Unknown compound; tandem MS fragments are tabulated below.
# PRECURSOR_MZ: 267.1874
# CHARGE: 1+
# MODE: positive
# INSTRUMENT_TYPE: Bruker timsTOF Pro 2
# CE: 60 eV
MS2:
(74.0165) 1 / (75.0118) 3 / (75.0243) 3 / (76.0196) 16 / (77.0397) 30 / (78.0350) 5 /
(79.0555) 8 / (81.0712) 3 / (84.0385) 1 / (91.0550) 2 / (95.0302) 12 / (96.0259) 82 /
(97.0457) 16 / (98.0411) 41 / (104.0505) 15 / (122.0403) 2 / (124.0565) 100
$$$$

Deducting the [M+H]+ adduct from the precursor gives 267.1874 - 1.0073 = 266.1801 Da.
Neutral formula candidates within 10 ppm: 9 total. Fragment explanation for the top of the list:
C12H24F2N2O2 -1.7 ppm, 98%
C15H23FN2O +2.6 ppm, 100%
C10H26N4O2S +9.3 ppm, 54%
Final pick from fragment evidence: C15H23FN2O, at +2.6 ppm, RDBE 5.
Peak-by-peak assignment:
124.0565 C7H7FN+, loss of C8H17NO
98.0411 C5H5FN+, loss of C10H19NO
96.0259 C5H3FN+, loss of C10H21NO
95.0302 C6H4F+, loss of C9H20N2O
81.0712 C6H9+, loss of C9H15FN2O
Suggested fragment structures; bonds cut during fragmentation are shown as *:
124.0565 *C(C)c1cncc(F)c1
98.0411 *c1cncc(F)c1
96.0259 *c1cncc(F)c1
Which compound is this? 1-[1-({[1-(5-fluoropyridin-3-yl)ethyl]amino}methyl)cyclopropyl]-2-methylpropan-1-ol, C15H23FN2O, SMILES CC(NCC1(C(O)C(C)C)CC1)c1cncc(F)c1.
